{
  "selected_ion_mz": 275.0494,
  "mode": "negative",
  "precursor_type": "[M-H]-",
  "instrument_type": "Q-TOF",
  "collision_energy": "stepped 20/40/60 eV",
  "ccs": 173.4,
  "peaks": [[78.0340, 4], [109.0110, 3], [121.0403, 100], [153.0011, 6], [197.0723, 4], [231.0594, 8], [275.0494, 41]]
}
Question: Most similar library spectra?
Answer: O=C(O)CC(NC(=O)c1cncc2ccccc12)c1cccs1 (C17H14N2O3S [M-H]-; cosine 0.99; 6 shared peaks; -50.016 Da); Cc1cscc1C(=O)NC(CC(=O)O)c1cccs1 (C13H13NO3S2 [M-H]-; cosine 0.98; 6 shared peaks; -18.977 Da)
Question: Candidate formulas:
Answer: C13H12N2O3S (-0.7 ppm), C7H15Cl2FN4O2 (+3.9 ppm), C14H13O4P (+5.5 ppm), C11H11F3N2OS (+8.2 ppm); 47 CHNOPSFCl formulas within 10 ppm
Question: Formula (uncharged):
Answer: C13H12N2O3S
Question: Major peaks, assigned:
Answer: 231.0594 C12H11N2OS-, 153.0011 C7H5O2S-, 121.0403 C6H5N2O-, 109.0110 C6H5S-, 78.0340 C5H4N-
Question: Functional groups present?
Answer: carboxylic acid, amide, pyridine, thiophene
Question: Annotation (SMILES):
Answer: O=C(O)CC(NC(=O)c1cccnc1)c1cccs1
